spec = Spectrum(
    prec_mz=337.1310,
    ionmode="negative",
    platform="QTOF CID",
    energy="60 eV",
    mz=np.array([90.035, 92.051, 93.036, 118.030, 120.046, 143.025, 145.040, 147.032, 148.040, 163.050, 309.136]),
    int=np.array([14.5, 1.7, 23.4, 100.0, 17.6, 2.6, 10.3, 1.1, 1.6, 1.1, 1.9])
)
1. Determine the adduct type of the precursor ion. [M-H]-
2. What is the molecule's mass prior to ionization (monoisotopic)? 338.1379
3. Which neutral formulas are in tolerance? C10H20ClFN8O2 (+0.3 ppm), C18H18N4O3 (+1.1 ppm), C16H20F2N4S (+1.8 ppm), C12H19N8O2P (+4.2 ppm), C15H28Cl2N2S (+9.6 ppm); 56 CHNOPSFCl formulas within 10 ppm
4. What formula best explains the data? C18H18N4O3
5. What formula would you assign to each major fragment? 145.040 C8H5N2O-; 120.046 C7H6NO-; 118.030 C7H4NO-; 93.036 C6H5O-; 90.035 C6H4N-
6. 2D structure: O=C1COc2c(cccc2C(=O)NC2CCN(c3ccccn3)C2)N1
7. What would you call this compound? 3-oxo-N-[1-(pyridin-2-yl)pyrrolidin-3-yl]-3,4-dihydro-2H-1,4-benzoxazine-8-carboxamide
